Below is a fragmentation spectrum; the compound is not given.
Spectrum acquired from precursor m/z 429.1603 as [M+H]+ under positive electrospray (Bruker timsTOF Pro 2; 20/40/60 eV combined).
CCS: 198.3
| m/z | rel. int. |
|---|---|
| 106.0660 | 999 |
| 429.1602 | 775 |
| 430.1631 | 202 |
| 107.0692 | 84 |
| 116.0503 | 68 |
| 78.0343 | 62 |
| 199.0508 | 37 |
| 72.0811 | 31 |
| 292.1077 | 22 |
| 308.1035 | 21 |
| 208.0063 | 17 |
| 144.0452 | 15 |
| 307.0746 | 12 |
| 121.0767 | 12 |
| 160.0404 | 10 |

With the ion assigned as [M+H]+, the free molecule has mass 429.1603 - 1.0073 = 428.1530.
Formula: C21H24N4O4S, +2.8 ppm, RDBE 12 (one of 202 candidates at 10 ppm).
Explaining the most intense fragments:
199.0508 C11H7N2O2+, loss of C10H18N2O2S
116.0503 C8H6N+, loss of C13H19N3O4S
106.0660 C7H8N+, loss of C14H17N3O4S
78.0343 C5H4N+, loss of C16H21N3O4S
72.0811 C4H10N+, loss of C17H15N3O4S
Identity: 6-(diethylsulfamoyl)-2-hydroxy-N-[2-(pyridin-2-yl)ethyl]quinoline-4-carboxamide, C21H24N4O4S, structure c1ccc(CCNC(=O)c2cc(O)nc3ccc(S(=O)(=O)N(CC)CC)cc23)nc1.
